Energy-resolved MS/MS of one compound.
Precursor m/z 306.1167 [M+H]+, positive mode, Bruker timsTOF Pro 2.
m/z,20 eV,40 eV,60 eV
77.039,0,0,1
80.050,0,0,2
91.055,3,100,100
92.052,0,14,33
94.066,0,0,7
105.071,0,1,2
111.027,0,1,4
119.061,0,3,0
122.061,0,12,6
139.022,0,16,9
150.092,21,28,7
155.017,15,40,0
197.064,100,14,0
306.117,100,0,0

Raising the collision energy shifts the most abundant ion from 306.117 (C16H20NO3S+) to 91.055 (C7H7+).
{"formula": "C16H19NO3S", "smiles": "Cc1ccc(S(=O)(=O)CCCn2cccc(C)c2=O)cc1"}
